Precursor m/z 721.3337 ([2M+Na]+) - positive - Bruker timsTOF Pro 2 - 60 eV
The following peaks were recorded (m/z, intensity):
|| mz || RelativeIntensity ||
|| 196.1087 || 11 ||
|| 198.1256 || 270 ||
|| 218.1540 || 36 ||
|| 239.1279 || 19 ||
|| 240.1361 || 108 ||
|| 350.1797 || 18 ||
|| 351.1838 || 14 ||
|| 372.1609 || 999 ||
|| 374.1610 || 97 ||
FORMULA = C19H27NO3S
SMILES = C1CCC(S(=O)(=O)CC(=O)N2CCCC(c3ccccc3)CC2)C1
